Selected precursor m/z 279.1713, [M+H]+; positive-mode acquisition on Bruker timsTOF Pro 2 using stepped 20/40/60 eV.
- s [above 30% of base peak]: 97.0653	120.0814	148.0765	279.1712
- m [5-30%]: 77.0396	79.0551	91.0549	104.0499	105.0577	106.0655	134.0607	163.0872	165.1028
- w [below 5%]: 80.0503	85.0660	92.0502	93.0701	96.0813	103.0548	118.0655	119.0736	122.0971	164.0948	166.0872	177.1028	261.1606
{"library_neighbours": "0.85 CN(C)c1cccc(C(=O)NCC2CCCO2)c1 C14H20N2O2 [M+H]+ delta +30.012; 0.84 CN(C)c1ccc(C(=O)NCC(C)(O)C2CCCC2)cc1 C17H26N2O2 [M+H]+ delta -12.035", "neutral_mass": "278.1630", "candidate_formulas": "C15H22N2O3 (+3.5 ppm), C13H24F2N2S (+4.3 ppm), C15H22F4 (-6.3 ppm), C9H23N6O2P (+7.2 ppm), C15H25ClF2 (+9.8 ppm); 14 CHNOPSFCl formulas within 10 ppm", "formula": "C15H22N2O3", "diagnostic_ions": "77.0396 = phenyl", "smiles": "CC1OCCC1(O)CNC(=O)c1cccc(N(C)C)c1"}
